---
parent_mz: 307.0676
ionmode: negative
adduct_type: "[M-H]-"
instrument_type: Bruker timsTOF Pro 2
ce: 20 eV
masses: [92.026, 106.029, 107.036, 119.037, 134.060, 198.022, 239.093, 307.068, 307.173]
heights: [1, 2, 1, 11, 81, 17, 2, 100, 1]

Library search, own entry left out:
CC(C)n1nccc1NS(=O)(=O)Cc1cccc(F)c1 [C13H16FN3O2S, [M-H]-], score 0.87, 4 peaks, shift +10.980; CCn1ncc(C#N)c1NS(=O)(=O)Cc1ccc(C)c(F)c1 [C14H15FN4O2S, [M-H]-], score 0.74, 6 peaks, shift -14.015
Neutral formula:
C13H13FN4O2S
Q: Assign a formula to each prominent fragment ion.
198.022 C6H6N4O2S-, 119.037 C5H3N4-
Output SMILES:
CCn1ncc(C#N)c1NS(=O)(=O)Cc1ccccc1F
Molecule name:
N-(4-cyano-1-ethyl-1H-pyrazol-5-yl)-1-(2-fluorophenyl)methanesulfonamide
